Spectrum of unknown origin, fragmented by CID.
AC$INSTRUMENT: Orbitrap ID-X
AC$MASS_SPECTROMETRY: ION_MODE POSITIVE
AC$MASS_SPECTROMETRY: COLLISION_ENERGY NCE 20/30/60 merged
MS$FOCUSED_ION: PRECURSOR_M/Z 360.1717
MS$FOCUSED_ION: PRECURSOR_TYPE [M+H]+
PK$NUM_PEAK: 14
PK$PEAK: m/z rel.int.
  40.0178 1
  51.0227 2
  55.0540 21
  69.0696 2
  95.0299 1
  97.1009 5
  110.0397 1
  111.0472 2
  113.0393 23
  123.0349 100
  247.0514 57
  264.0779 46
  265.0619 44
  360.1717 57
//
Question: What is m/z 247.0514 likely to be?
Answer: C12H8FN2O3+
Question: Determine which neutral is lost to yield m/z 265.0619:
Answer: C4H14FN
Question: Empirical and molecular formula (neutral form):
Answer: C19H22FN3O3
Question: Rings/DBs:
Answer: 10
Question: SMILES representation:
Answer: COc1cc(=O)n(-c2ccc(F)cc2)nc1C(=O)NC1CCCCCC1
